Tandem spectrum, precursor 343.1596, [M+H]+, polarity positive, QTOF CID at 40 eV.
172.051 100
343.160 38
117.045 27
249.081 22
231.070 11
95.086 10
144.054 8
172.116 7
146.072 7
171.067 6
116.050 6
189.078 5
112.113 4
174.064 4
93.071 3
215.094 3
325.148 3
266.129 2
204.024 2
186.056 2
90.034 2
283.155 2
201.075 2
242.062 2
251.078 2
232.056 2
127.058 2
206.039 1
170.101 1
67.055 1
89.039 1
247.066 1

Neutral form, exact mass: 342.1514. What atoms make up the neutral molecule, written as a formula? C18H22N4OS. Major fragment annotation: 249.081 C11H13N4OS+; 231.070 C11H11N4S+; 172.051 C9H6N3O+. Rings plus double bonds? 10. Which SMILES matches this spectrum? Nc1c(C(=O)N2CCSC3(CCCCC3)C2)nnc2ccccc12.
